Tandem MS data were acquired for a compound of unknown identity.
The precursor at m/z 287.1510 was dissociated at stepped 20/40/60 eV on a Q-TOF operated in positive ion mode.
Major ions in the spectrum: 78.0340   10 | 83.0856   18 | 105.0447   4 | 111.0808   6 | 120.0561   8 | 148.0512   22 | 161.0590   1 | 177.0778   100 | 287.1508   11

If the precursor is [M+H]+, then M = 287.1510 - 1.0073 = 286.1437 Da.
Elemental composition C15H18N4O2 (+2.6 ppm, RDBE 9), picked from 22 formulas within 10 ppm.
Peak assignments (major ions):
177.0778 C8H9N4O+, loss of C7H10O
148.0512 C7H6N3O+, loss of C8H13NO
120.0561 C6H6N3+, loss of C9H13NO2
111.0808 C7H11O+, loss of C8H8N4O
83.0856 C6H11+, loss of C9H8N4O2
78.0340 C5H4N+, loss of C10H15N3O2
Structural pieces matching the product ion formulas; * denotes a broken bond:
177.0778 *NCc1nc(-c2ccccn2)no1
148.0512 *c1nc(-c2ccccn2)no1
111.0808 *C(=O)C1CC(C)(C)C1
83.0856 *C1CC(C)(C)C1
Formula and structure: C15H18N4O2; CC1(C)CC(C(=O)NCc2nc(-c3ccccn3)no2)C1
